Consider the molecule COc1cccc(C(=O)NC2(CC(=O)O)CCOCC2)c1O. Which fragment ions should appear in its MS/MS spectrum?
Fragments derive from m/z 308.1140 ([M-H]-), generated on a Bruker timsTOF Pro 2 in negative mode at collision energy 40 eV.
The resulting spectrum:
108.021:0.133 C6H4O2-
151.028:1.000 C7H5NO3-
166.051:0.151 C8H8NO3-
249.100:0.049 C13H15NO4-
CCS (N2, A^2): 180.3
